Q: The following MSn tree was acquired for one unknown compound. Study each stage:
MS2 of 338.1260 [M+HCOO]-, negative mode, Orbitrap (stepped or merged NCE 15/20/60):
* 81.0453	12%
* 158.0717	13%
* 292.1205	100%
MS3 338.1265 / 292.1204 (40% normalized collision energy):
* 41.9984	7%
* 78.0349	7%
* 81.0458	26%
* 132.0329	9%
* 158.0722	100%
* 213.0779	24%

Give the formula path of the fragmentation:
C17H16N5O3-, minus CH2O2 gives C16H14N5O-
{"formula": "C16H15N5O", "smiles": "Cc1nccn1-c1ccc(CNC(=O)c2cccnc2)cn1"}
